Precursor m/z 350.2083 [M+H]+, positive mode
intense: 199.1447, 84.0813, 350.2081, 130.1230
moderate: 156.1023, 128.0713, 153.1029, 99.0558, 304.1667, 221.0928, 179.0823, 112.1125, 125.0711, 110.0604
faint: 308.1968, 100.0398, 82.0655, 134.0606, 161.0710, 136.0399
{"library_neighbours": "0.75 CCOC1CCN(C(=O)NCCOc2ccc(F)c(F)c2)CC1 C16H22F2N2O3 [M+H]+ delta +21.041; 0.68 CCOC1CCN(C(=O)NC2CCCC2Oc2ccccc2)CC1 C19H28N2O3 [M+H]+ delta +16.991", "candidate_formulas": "C21H26F3N (-2.0 ppm), C18H27N3O4 (+2.5 ppm), C17H32ClNO4 (-2.8 ppm), C18H30ClF2NO (+7.5 ppm), C16H26F3N3O2 (+9.5 ppm); 29 CHNOPSFCl formulas within 10 ppm", "formula": "C18H27N3O4", "diagnostic_ions": "84.0813 = tetrahydropyridinium (piperidine type)", "smiles": "CCOC1CCN(C(=O)NCCOc2cccc(NC(C)=O)c2)CC1", "name": "N-[2-(3-acetamidophenoxy)ethyl]-4-ethoxypiperidine-1-carboxamide", "instrument": "Bruker timsTOF Pro 2", "collision_energy": "stepped 20/40/60 eV", "ccs": "178.8"}
